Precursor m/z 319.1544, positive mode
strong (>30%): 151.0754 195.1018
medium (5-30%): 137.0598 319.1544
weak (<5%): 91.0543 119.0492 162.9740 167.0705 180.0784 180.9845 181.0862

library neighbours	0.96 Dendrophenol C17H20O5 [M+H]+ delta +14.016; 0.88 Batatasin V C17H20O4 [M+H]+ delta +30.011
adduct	[M+H]+
neutral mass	318.1467
candidate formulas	C10H24ClFN4O4 (+0.4 ppm), C18H22O5 (+1.3 ppm), C13H25F3O3S (-1.7 ppm), C9H16F2N10O (-1.7 ppm), C11H25ClF2N4S (+4.6 ppm); 21 CHNOPSFCl formulas within 5 ppm
formula	C18H22O5
fragments	195.1018 C11H15O3+; 181.0862 C10H13O3+; 151.0754 C9H11O2+; 137.0598 C8H9O2+
np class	Shikimates and Phenylpropanoids; Stilbenoids; Monomeric stilbenes
smiles	COc1ccc(CCc2cc(OC)c(OC)c(OC)c2)cc1O
name	Erianin
main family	Orchidaceae
instrument	Orbitrap ID-X
collision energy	20% (normalized)
